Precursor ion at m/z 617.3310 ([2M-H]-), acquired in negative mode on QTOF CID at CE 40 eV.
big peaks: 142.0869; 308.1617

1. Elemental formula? C15H23N3O4
2. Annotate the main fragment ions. 308.1617 C15H22N3O4-, 142.0869 C7H12NO2-
3. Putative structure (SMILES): CC1CC(C(=O)O)CN(C(=O)NC2CC(=O)N(C3CC3)C2)C1
